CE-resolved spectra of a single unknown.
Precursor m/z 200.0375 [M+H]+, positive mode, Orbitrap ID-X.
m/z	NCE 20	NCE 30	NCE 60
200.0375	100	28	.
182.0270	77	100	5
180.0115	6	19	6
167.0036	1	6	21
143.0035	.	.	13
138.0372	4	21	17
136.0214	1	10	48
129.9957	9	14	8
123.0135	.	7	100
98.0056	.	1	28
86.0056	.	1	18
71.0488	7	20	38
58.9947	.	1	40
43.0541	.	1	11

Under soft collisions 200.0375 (C8H10NO3S+) leads; under hard collisions 123.0135 (C6H5NS+) leads.
Fragments	182.0270 C8H8NO2S+; 167.0036 C7H5NO2S+; 143.0035 C5H5NO2S+; 138.0372 C7H8NS+; 136.0214 C7H6NS+; 129.9957 C4H4NO2S+; 123.0135 C6H5NS+; 98.0056 C4H4NS+
Formula	C8H9NO3S
Smiles	O=C(O)c1cnc(C2CCCO2)s1
Name	2-(oxolan-2-yl)-1,3-thiazole-5-carboxylic acid
